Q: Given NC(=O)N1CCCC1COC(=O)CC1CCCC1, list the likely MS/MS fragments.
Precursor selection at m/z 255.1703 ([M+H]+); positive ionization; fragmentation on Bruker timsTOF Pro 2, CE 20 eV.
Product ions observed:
83.0855   9 "C6H11+", 84.0812   5 "C5H10N+", 102.0920   7 "C5H12NO+", 111.0803   5 "C7H11O+", 127.0867   70 "C6H11N2O+", 128.0709   13 "C6H10NO2+", 145.0978   100 "C6H13N2O2+"
Collision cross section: 161.5
